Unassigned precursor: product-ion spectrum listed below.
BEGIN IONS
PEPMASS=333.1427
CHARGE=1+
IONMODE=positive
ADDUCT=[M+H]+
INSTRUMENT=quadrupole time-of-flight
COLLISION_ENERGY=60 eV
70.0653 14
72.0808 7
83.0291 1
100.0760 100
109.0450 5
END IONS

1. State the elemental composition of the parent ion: C15H20F3N2O3+
2. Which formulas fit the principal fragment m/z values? 100.0760 C5H10NO+; 72.0808 C4H10N+; 70.0653 C4H8N+
3. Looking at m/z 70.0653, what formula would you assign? C4H8N+
4. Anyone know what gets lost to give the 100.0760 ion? C10H10F3NO2
5. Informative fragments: 100.0760 = methylene-morpholinium
6. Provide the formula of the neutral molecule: C15H19F3N2O3
7. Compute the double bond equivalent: 6
8. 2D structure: CN(Cc1ccccc1OC(F)(F)F)C(=O)CN1CCOCC1
